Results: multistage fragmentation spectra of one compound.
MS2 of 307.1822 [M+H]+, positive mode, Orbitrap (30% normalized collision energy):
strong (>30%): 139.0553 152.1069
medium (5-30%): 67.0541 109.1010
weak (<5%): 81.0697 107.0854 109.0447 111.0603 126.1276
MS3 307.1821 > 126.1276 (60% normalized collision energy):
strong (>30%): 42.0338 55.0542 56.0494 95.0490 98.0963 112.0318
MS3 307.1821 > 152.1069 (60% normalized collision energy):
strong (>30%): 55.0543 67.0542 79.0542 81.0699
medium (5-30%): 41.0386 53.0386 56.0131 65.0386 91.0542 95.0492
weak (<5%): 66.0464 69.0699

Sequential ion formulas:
C17H24FN2O2+ -(C9H8FNO2)-> C8H16N+
C17H24FN2O2+ -(C8H10FNO)-> C9H14NO+
1. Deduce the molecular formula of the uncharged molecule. C17H23FN2O2
2. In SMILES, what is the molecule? Fc1ccc(OC)c(CNC(=O)N2CCC3(CCC3)CC2)c1
3. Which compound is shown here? N-[(5-fluoro-2-methoxyphenyl)methyl]-7-azaspiro[3.5]nonane-7-carboxamide
